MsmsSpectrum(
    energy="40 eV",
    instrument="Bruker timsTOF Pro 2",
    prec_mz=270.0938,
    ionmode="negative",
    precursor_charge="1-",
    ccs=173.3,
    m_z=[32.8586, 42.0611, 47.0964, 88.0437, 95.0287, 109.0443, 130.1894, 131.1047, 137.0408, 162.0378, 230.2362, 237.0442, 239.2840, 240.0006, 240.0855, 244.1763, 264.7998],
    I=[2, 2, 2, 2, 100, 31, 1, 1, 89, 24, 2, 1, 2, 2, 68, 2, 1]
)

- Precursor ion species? [M-H]-
- neutral_monoisotopic_mass: 271.1009
- Which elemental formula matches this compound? C16H14FNO2
- Substructure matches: amide; benzene ring; aryl fluoride
- 2D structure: O=C(NC1(c2ccccc2)COC1)c1ccc(F)cc1
